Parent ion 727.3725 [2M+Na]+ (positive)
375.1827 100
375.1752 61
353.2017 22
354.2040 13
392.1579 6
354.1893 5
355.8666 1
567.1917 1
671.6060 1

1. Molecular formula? C20H24N4O2
2. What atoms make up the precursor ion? C40H48N8NaO4+
3. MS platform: Bruker timsTOF Pro 2
4. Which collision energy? 40 eV
5. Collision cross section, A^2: 273.5
